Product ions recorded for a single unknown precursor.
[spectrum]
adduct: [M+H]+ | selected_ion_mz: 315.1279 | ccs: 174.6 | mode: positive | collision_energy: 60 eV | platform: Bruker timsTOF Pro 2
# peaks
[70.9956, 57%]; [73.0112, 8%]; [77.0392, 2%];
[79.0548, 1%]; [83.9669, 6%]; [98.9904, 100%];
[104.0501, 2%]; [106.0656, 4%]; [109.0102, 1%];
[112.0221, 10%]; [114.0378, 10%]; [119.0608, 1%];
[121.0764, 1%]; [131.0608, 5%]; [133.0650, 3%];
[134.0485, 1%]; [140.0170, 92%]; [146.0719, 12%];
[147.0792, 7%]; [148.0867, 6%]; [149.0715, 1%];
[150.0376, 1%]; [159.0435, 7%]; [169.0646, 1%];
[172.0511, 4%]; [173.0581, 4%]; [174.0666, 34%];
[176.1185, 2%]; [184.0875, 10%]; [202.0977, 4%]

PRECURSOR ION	C16H19N4OS+
FORMULA	C16H18N4OS
SMILES	CCn1c(NC(=O)c2nc(C)sc2C)nc2cc(C)ccc21
